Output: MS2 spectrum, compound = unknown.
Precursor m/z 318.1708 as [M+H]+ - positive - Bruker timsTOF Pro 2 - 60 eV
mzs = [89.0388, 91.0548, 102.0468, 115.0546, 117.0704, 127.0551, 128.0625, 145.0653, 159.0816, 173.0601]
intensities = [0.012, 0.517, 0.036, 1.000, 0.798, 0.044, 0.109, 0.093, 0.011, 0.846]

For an [M+H]+ ion, the uncharged species has mass 318.1708 - 1.0073 = 317.1635 Da.
Note: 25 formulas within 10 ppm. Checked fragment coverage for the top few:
C18H23NO4 +2.6 ppm, 98%
C16H20FN5O -5.2 ppm, 74%
C18H24ClN3 -7.4 ppm, 72%
In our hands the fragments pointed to C18H23NO4: +2.6 ppm, RDBE 8.
Main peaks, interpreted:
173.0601 C11H9O2+, loss of C7H15NO2
145.0653 C10H9O+, loss of C8H15NO3
128.0625 C10H8+, loss of C8H16NO4
127.0551 C10H7+, loss of C8H17NO4
117.0704 C9H9+, loss of C9H15NO4
115.0546 C9H7+, loss of C9H17NO4
91.0548 C7H7+, loss of C11H17NO4
Which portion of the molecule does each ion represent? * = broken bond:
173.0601 *C(=O)c1oc2c(C)cccc2c1C
145.0653 *c1oc2c(C)cccc2c1C
Conclusion: 1-(3,7-dimethyl-1-benzofuran-2-carbonyl)-4-(methoxymethyl)piperidin-4-ol, C18H23NO4, C1CN(C(=O)c2oc3c(C)cccc3c2C)CCC1(O)COC.
